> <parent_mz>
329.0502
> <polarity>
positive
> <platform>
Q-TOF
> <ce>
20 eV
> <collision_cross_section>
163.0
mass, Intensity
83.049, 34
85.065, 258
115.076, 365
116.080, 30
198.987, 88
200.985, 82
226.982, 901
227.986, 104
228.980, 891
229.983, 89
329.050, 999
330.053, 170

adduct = [M+H]+
precursor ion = C13H18BrN2O3+
formula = C13H17BrN2O3
rdbe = 6
groups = amide, pyridine, aryl bromide
smiles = Cc1cc(NC(=O)COCC2CCCO2)ncc1Br
